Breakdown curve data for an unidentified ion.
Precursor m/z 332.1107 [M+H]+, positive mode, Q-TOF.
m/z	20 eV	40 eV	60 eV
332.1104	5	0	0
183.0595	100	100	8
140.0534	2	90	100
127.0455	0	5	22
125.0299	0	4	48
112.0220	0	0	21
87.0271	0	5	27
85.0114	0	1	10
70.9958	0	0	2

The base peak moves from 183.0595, C8H11N2OS+, at the lowest energy to 140.0534, C7H10NS+, at the highest.
Q: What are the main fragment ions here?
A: 183.0595 C8H11N2OS+; 140.0534 C7H10NS+; 127.0455 C6H9NS+; 125.0299 C6H7NS+; 112.0220 C5H6NS+; 87.0271 C4H7S+; 85.0114 C4H5S+
Q: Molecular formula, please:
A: C13H21N3O3S2
Q: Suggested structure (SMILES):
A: CCc1cnc(CCNC(=O)N2CCS(=O)(=O)CC2C)s1
Q: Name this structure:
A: N-[2-(5-ethyl-1,3-thiazol-2-yl)ethyl]-3-methyl-1,1-dioxo-1lambda6-thiomorpholine-4-carboxamide
